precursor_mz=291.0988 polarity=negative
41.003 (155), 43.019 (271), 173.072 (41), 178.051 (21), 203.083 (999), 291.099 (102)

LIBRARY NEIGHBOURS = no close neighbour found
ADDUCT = [M-H]-
CANDIDATE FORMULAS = C13H22FO2PS (-0.5 ppm), C14H16N2O5 (+0.5 ppm), C20H14F2 (-1.0 ppm); 19 CHNOPSFCl formulas within 5 ppm
FORMULA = C14H16N2O5
PRECURSOR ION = C14H15N2O5-
FRAGMENTS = 203.083 C11H11N2O2-; 173.072 C10H9N2O-; 43.019 C2H3O-; 41.003 C2HO-
SMILES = C1COC(C(=O)O)CN1C(=O)c1ccc(NC(C)=O)cc1
INSTRUMENT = Orbitrap ID-X
COLLISION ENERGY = 30% (normalized)
